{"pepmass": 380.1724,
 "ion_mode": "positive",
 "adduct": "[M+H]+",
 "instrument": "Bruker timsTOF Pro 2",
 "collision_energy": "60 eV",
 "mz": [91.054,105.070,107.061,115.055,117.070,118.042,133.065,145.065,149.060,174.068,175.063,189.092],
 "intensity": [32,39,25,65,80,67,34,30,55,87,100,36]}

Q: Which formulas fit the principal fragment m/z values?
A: 189.092 C12H13O2+; 175.063 C8H7N4O+; 149.060 C9H9O2+; 133.065 C9H9O+; 118.042 C6H4N3+; 117.070 C9H9+; 115.055 C9H7+; 105.070 C8H9+
Q: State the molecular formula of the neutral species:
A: C20H21N5O3
Q: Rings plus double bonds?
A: 13
Q: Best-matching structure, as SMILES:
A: Cc1cc(C)n2nc(C(=O)N3CCCC3c3ccc4c(c3)OCCO4)nc2n1
Q: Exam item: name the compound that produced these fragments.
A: 2-(2,3-dihydro-1,4-benzodioxin-6-yl)-1-{5,7-dimethyl-[1,2,4]triazolo[1,5-a]pyrimidine-2-carbonyl}pyrrolidine
